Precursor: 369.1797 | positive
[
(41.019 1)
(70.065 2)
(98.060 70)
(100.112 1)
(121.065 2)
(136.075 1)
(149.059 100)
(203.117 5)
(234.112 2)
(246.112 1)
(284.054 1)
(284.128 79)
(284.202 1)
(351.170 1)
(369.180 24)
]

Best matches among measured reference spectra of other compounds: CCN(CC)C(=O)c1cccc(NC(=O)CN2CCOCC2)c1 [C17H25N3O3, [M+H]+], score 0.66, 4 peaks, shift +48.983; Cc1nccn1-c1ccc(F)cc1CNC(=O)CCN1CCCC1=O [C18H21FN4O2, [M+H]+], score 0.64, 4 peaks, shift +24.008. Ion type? [M+H]+. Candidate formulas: C13H25F5N2O4 (-2.8 ppm), C10H25F4N6O2P (+3.1 ppm), C21H24N2O4 (-3.2 ppm), C13H25FN4O7 (+4.6 ppm); 34 CHNOPSFCl formulas within 5 ppm. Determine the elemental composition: C21H24N2O4. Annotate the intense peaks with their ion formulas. 284.128 C17H18NO3+; 149.059 C9H9O2+; 98.060 C5H8NO+. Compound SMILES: CCOc1ccccc1C(=O)N(CN1CCCC1=O)c1ccccc1OC. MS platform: Orbitrap ID-X. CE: NCE 15.
